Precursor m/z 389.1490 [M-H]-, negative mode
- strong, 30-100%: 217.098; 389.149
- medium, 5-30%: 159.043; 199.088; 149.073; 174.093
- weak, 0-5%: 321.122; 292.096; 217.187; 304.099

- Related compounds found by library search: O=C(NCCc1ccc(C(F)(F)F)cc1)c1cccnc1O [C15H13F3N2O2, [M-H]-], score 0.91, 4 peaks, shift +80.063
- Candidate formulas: C18H31ClN2OS2 (-0.9 ppm), C21H21F3N2O2 (+2.0 ppm), C17H17F3N8 (+8.8 ppm); 123 CHNOPSFCl formulas within 10 ppm
- MolecularFormula: C21H21F3N2O2
- Precursor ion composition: C21H20F3N2O2-
- Fragmentation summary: 321.122 C17H16F3N2O-; 217.098 C12H13N2O2-; 199.088 C12H11N2O-; 159.043 C8H6F3-
- Identify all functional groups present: amide; benzene ring; trifluoromethyl
- What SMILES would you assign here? c1(CCNC(=O)c2ccccc2N(C)C(=O)C2CC2)ccc(C(F)(F)F)cc1
- Instrument: Bruker timsTOF Pro 2
- Which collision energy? 20 eV
- Collision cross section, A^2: 192.0
